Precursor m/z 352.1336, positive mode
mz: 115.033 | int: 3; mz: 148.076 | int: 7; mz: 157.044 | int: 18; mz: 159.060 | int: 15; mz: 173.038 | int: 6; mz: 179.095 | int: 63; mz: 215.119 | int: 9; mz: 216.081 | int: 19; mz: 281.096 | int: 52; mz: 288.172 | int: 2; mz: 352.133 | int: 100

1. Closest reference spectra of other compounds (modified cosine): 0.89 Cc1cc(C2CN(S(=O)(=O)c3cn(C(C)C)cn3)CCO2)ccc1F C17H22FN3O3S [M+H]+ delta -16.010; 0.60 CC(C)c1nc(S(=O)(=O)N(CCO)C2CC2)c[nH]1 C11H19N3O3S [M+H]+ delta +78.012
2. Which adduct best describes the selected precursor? [M+H]+
3. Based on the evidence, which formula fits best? C16H21N3O4S
4. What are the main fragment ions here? 179.095 C10H13NO2+, 157.044 C6H9N2OS+, 148.076 C9H10NO+
5. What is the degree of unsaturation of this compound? 8
6. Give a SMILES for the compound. CCn1cc(S(=O)(=O)N2CCOC(c3cccc(O)c3)C2)nc1C
7. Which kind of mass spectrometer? Bruker timsTOF Pro 2
8. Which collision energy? 20 eV
9. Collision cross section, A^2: 175.7
